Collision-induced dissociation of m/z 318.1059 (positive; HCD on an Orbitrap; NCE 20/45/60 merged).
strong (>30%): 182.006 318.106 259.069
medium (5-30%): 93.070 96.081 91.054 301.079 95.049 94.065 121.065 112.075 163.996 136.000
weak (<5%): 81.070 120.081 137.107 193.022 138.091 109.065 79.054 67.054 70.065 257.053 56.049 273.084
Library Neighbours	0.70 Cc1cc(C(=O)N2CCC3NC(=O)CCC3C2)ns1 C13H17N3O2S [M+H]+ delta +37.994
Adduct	[M+H]+
Formula	C13H14F3N3O3
Smiles	O=C1CCC2CN(C(=O)c3coc(C(F)(F)F)n3)CCC2N1
